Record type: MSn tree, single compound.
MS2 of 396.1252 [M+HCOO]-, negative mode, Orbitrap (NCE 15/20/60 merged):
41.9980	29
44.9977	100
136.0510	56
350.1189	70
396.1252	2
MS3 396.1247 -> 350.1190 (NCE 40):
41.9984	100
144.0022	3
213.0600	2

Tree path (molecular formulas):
C17H20ClFN5O3- -(CH2O2)-> C16H18ClFN5O-
Q: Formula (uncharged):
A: C16H19ClFN5O
Q: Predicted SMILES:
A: Fc1ccc(N2CCN(C(=O)NCc3cc(C)[nH]n3)CC2)c(Cl)c1
